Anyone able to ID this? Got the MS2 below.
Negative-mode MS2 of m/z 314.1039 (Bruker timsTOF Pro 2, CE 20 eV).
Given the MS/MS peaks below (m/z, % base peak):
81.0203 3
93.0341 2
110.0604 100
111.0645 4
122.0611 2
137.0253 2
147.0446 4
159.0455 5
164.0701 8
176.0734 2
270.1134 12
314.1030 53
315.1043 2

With [M-H]- as the ion type, we get M = 314.1039 + 1.0073 = 315.1112.
For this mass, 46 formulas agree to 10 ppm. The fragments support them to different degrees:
C10H17N7O3S -0.6 ppm, 96%
C17H17NO5 +1.6 ppm, 95%
C14H18FNO6 -2.0 ppm, 96%
C12H18ClN5O3 +4.3 ppm, 96%
Fragment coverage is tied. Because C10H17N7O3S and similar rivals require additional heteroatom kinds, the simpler C17H17NO5 is chosen (+1.6 ppm; RDBE 10).
Main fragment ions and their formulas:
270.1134 C16H16NO3-, loss of carbon dioxide (CO2)
164.0701 C9H10NO2-, loss of C8H6O3
159.0455 C10H7O2-, loss of C7H9NO3
147.0446 C9H7O2-, loss of C8H9NO3
110.0604 C6H8NO-, loss of C11H8O4
Candidate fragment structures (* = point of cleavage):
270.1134 *c1cc(CNC(=O)C2COc3ccccc3C2)oc1C
159.0455 *C(=O)C1COc2ccccc2C1
110.0604 *NCc1cc(*)c(C)o1
The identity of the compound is Cc1oc(CNC(=O)C2COc3ccccc3C2)cc1C(=O)O, formula C17H17NO5.
